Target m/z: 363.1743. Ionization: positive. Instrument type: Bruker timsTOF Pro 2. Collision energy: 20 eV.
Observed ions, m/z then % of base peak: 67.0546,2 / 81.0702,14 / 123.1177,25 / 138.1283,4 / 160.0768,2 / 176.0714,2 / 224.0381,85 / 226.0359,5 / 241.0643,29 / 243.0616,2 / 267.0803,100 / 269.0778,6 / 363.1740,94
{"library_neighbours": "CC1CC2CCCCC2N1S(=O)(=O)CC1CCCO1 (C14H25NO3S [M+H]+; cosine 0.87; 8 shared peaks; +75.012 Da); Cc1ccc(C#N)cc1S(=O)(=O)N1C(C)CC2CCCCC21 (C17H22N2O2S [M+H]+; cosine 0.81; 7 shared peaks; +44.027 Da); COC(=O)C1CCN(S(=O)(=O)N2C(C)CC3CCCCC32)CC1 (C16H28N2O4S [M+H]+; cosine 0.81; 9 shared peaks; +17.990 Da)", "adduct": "[M+H]+", "formula": "C19H26N2O3S", "groups": "lactam, sulfonamide, benzene ring, pyrrolidine", "smiles": "C1(C)CC2CCCCC2N1S(=O)(=O)c1ccc(N2CCCC2=O)cc1"}
